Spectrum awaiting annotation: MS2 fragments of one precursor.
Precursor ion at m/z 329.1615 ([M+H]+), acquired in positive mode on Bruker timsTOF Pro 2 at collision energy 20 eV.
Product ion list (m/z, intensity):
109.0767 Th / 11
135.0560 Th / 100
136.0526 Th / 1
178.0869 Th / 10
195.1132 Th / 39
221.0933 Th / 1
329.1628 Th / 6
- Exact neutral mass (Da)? 328.1535
- Give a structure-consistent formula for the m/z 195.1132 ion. C10H15N2O2+
- Neutral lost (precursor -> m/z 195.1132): C7H6N2O
- Give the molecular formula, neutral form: C17H20N4O3
- Structural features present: amide, urea, pyridine, piperidine, furan
- Translate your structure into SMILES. Cc1cnccc1NC(=O)NC1CCN(C(=O)c2ccco2)CC1
